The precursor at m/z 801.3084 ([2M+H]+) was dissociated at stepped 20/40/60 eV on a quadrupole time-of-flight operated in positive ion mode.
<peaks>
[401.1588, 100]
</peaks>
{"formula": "C21H19F3N4O"}
